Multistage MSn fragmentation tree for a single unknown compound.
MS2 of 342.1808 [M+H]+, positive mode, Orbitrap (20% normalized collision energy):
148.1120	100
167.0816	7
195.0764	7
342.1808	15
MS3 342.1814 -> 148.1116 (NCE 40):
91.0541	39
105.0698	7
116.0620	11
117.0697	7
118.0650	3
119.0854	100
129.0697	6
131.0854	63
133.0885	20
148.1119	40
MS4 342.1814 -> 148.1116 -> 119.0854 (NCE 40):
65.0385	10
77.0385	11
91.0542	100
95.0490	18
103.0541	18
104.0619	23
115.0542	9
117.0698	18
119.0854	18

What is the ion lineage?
C19H24N3O3+ -(C9H10N2O3)-> C10H14N+ -(CH3N)-> C9H11+
1. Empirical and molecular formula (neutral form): C19H23N3O3
2. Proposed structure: Cc1cccc2c1CCN(C(=O)C1CCC3(CC1)NC(=O)NC3=O)C2
